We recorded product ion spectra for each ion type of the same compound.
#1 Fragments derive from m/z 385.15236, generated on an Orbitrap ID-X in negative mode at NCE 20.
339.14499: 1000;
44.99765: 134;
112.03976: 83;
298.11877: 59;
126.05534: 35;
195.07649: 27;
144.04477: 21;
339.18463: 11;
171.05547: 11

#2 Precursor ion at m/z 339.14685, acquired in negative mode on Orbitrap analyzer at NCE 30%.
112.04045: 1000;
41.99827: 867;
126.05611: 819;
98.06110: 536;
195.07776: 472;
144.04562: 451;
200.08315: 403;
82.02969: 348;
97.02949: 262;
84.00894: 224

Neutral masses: 340.1542 from 385.15236 as [M+HCOO]-; 340.1541 from 339.14685 as [M-H]-.
1. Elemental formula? C18H20N4O3
2. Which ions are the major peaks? from the [M-H]- precursor, 195.07776 C9H11N2O3-, 144.04562 C9H6NO-, 126.05611 C6H8NO2-, 98.06110 C5H8NO-, 41.99827 CNO-
3. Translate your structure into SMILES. c1cc(-n2cccn2)ccc1C(O)CNC(=O)Cc1c(C)noc1C
